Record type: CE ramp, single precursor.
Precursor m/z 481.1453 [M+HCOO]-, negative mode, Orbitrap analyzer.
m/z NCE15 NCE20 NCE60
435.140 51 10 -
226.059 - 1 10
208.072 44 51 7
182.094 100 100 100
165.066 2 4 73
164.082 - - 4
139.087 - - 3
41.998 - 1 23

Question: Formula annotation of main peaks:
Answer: 435.140 C19H18F3N6O3-, 208.072 C9H10N3O3-, 182.094 C8H12N3O2-, 165.066 C8H9N2O2-, 41.998 CNO-
Question: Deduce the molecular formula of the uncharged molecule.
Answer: C19H19F3N6O3
Question: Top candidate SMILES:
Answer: O=C(NCC1CCCC12NC(=O)NC2=O)Nc1ccn(-c2cccc(C(F)(F)F)c2)n1
